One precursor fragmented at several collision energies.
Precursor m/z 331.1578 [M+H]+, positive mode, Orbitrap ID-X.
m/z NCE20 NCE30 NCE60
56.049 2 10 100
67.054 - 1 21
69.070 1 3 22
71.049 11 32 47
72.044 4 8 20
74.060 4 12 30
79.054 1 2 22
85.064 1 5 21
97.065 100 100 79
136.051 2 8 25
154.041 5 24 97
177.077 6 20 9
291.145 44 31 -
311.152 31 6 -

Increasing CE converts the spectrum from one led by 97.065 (C6H9O+) to one led by 56.049 (C3H6N+).
Q: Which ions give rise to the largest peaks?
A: 311.152 C14H20FN4O3+, 291.145 C14H19N4O3+, 177.077 C8H9N4O+, 154.041 C6H5FN3O+, 136.051 C6H6N3O+, 97.065 C6H9O+, 85.064 C5H9O+, 79.054 C6H7+
Q: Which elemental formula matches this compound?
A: C14H20F2N4O3
Q: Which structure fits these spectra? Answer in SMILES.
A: Cn1ncc(NC(=O)N2CCOC(C3CCCO3)C2)c1C(F)F
